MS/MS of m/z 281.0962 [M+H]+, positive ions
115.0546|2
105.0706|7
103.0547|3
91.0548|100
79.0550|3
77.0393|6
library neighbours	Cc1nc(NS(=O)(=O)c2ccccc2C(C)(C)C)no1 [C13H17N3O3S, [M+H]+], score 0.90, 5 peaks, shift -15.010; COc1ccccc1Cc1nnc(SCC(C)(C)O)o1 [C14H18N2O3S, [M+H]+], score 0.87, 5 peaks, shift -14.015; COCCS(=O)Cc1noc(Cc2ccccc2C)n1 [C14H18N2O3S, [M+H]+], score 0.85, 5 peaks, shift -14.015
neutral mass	280.0882
candidate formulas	C13H16N2O3S (+2.7 ppm), C10H14F6O2 (-3.1 ppm), C9H15F2N4O2P (-4.1 ppm), C14H9FN6 (+5.9 ppm), C13H16F4S (-7.0 ppm); 34 CHNOPSFCl formulas within 10 ppm
formula	C13H16N2O3S
fragments	77.0393 C6H5+
diagnostic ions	77.0393 = phenyl
smiles	CC(C)(C)c1ccccc1S(=O)(=O)Nc1ccon1
instrument	Bruker timsTOF Pro 2
collision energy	60 eV
ccs	160.3
